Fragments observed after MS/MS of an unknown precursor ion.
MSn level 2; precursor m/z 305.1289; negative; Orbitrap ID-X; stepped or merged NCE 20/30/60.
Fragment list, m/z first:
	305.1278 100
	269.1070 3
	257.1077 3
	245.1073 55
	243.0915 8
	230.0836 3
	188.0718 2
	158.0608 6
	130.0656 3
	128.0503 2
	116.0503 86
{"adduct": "[M-H]-", "formula": "C19H18N2O2", "smiles": "OCC(O)C(c1c[nH]c2ccccc12)c1c[nH]c2ccccc12", "name": "Fusarindole B"}
